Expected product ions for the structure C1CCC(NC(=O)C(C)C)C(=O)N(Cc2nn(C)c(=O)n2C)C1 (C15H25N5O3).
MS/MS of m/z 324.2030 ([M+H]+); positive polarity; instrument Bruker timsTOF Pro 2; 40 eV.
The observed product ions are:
126.0669:100[C5H8N3O+] 209.1402:9[C10H17N4O+]
Collision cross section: 175.4
